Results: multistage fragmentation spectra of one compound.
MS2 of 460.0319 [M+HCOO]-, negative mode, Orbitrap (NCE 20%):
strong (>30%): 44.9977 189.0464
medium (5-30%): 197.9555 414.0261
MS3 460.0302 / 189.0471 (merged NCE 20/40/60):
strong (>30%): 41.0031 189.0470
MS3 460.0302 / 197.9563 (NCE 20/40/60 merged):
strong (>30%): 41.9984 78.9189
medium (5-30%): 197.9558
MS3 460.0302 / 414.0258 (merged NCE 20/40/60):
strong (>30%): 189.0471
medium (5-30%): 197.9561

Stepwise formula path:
C20H16BrFN3O4-, minus C10H10BrNO3 gives C10H6FN2O-
C20H16BrFN3O4-, minus C13H11FN2O3 gives C7H5BrNO-
C20H16BrFN3O4-, minus CH2O2 gives C19H14BrFN3O2-
Formula: C19H15BrFN3O2
Smiles: c1(-c2ccc(=O)n(CCNC(=O)c3cccc(Br)c3)n2)ccc(F)cc1
